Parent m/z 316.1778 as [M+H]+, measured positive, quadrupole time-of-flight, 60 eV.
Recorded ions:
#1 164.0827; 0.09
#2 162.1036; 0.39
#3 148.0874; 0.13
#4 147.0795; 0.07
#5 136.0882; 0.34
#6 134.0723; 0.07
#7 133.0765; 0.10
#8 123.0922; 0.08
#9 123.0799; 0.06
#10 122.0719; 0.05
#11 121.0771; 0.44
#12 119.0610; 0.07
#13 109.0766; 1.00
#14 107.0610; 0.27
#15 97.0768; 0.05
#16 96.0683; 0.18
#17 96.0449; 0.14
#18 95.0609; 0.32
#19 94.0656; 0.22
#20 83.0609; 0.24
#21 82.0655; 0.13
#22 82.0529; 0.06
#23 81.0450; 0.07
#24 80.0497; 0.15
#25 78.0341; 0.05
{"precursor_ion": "C16H22N5O2+", "formula": "C16H21N5O2", "smiles": "CN1CC(NC(=O)COc2cccnc2)C(c2cncn2C)C1"}
